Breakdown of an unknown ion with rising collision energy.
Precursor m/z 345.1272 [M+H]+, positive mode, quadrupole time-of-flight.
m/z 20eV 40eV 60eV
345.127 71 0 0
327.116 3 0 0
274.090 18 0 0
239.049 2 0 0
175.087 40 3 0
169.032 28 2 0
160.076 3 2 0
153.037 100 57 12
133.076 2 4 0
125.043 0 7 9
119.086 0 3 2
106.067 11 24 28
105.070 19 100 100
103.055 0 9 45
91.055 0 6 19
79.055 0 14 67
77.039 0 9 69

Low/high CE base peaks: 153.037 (C8H9OS+) / 105.070 (C8H9+).
1. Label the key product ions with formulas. 175.087 C10H11N2O+, 169.032 C8H9O2S+, 153.037 C8H9OS+, 105.070 C8H9+, 103.055 C8H7+, 91.055 C7H7+, 79.055 C6H7+, 77.039 C6H5+
2. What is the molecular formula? C18H20N2O3S
3. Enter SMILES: Cc1ccc(S(=O)(=O)NC2CCN(c3ccccc3)C2=O)cc1C
